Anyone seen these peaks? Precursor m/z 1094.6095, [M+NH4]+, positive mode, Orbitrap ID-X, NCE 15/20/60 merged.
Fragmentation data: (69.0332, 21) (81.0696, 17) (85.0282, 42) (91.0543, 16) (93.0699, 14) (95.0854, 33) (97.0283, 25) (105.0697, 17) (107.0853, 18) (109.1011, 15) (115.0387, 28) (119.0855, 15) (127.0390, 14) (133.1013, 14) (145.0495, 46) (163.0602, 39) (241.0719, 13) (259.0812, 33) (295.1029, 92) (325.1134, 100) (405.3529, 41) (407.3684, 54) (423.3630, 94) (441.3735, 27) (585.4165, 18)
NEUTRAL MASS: 1076.5767
PRECURSOR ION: C53H92NO22+
FRAGMENTS: 325.1134 C12H21O10+; 295.1029 C11H19O9+; 259.0812 C11H15O7+; 163.0602 C6H11O5+; 145.0495 C6H9O4+; 115.0387 C5H7O3+; 97.0283 C5H5O2+; 85.0282 C4H5O2+
FORMULA: C53H88O22
CLASS: Terpene glycosides
GROUPS: alcohol; glycoside
SMILES: CC1(C)CCC2(COC3OC(CO)C(O)C(O)C3O)C(O)CC3(C)C(=CCC4C5(C)CCC(OC6OC(COC7OC(COC8OCC(O)C(O)C8O)C(O)C(O)C7O)C(O)C(O)C6O)C(C)(C)C5CCC43C)C2C1
